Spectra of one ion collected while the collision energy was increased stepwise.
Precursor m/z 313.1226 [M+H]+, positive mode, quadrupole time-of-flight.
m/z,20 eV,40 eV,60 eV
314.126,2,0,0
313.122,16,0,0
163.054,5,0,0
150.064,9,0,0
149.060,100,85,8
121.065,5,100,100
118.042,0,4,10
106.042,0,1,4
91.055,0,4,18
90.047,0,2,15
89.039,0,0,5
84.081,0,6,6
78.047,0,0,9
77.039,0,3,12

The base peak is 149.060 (C9H9O2+) when the collision energy is low and 121.065 (C8H9O+) when it is high.
FRAGMENTS: 149.060 C9H9O2+, 121.065 C8H9O+, 91.055 C7H7+, 90.047 C7H6+, 77.039 C6H5+
FORMULA: C14H20N2O4S
SMILES: c1cc(CNS(=O)(=O)N2CCCCC2)ccc1C(=O)OC
